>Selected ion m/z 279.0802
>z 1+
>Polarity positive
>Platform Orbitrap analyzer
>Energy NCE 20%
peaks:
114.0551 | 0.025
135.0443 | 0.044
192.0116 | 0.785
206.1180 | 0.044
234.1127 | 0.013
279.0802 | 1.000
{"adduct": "[M+H]+", "neutral_mass": "278.0725", "formula": "C13H14N2O3S", "fragments": "192.0116 C9H6NO2S+", "smiles": "CC1(O)CN(C(=O)c2ccc3c(c2)NC(=O)CS3)C1"}
